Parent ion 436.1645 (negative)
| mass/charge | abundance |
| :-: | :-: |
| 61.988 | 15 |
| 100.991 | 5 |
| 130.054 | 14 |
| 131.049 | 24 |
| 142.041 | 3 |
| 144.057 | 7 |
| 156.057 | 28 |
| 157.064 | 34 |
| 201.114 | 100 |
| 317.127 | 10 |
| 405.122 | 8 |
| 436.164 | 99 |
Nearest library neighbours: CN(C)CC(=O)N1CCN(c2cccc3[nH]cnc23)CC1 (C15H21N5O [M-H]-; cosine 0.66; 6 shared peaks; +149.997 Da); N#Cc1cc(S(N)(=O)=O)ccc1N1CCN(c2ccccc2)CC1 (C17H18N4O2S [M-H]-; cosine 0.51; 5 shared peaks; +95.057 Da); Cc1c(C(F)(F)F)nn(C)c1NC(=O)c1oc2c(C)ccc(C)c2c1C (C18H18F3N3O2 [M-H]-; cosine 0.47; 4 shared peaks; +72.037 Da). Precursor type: [M-H]-. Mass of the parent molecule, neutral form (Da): 437.1731. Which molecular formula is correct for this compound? C22H24ClN7O. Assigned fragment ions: 405.122 C21H18ClN6O-; 201.114 C11H13N4-; 130.054 C8H6N2-. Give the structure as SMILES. CNC(=O)c1ccccc1Nc1nc(Nc2ccc(N3CCNCC3)cc2)ncc1Cl. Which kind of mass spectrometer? Orbitrap ID-X, MSn scans merged into one pseudo-MS2. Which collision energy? merged NCE 20/40/45/60.
